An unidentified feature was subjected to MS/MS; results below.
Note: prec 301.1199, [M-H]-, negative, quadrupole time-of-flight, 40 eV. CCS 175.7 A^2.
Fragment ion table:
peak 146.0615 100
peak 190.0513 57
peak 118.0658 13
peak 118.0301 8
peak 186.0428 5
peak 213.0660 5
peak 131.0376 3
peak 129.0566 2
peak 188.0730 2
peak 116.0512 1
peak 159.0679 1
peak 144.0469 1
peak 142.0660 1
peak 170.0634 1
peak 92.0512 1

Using [M-H]-, the arithmetic 301.1199 + 1.0073 gives 302.1272 Da for M.
How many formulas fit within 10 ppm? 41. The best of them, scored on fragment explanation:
C16H18N2O4 +1.7 ppm, 99%
C10H19N6O3P +5.1 ppm, 99%
C14H15FN6O -6.5 ppm, 99%
Fragment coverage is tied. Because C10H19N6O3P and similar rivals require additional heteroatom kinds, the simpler C16H18N2O4 is chosen (+1.7 ppm; RDBE 9).
Assign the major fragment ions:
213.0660 C12H9N2O2-, loss of C4H8O2
190.0513 C10H8NO3-, loss of C6H9NO
186.0428 C10H6N2O2-, loss of C6H11O2
146.0615 C9H8NO-, loss of C7H9NO3
118.0658 C8H8N-, loss of C8H9NO4
118.0301 C7H4NO-, loss of C9H13NO3
Annotated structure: 3-{3-[3-(propan-2-yl)-1,2-oxazole-5-amido]phenyl}propanoic acid (C16H18N2O4), CC(C)c1cc(C(=O)Nc2cccc(CCC(=O)O)c2)on1
